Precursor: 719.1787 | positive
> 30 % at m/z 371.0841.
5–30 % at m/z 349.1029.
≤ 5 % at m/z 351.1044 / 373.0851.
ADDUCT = [2M+Na]+
FORMULA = C17H17FN2O3S
PRECURSOR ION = C34H34F2N4NaO6S2+
INSTRUMENT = Bruker timsTOF Pro 2
COLLISION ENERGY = 40 eV
CCS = 256.4
